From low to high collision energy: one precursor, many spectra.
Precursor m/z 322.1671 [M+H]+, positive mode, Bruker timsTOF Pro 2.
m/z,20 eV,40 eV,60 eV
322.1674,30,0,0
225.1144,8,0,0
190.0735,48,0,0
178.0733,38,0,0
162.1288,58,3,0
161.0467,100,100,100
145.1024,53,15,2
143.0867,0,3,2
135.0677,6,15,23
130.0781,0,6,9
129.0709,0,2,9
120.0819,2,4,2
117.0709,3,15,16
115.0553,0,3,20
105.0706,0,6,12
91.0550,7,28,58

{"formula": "C18H19N5O", "smiles": "c1ccn2nc(NC(=O)NC3C(c4ccccc4)C3(C)C)nc2c1"}
